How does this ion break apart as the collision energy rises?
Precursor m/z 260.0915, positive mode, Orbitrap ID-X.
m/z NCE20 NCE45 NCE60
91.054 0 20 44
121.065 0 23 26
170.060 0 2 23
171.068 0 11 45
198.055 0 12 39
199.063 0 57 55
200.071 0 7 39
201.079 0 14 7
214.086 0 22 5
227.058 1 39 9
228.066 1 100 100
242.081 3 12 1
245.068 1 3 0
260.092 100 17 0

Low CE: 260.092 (C14H14NO4+) most intense. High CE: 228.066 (C13H10NO3+) most intense.
1. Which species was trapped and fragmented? [M+H]+
2. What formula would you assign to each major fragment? 242.081 C14H12NO3+, 228.066 C13H10NO3+, 227.058 C13H9NO3+, 214.086 C13H12NO2+, 201.079 C12H11NO2+, 200.071 C12H10NO2+, 199.063 C12H9NO2+, 198.055 C12H8NO2+
3. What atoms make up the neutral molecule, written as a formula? C14H13NO4
4. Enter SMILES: COc1ccc(C)cc1-n1cc(C(=O)O)ccc1=O
5. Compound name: 1-(2-methoxy-5-methylphenyl)-6-oxo-1,6-dihydropyridine-3-carboxylic acid
